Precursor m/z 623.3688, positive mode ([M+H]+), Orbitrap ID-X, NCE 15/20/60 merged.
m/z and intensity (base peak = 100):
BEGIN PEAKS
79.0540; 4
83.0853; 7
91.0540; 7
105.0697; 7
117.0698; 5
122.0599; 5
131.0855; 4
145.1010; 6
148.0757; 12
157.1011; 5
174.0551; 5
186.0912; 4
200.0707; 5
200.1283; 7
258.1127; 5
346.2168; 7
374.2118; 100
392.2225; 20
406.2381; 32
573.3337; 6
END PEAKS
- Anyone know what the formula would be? C36H50N2O7
- Identity: Trienomycin A
- Best-matching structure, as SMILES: COC1C=CC=CC=CCC(OC(=O)C(C)NC(=O)C2CCCCC2)C(C)C(O)C(C)=CCCc2cc(O)cc(c2)NC(=O)C1
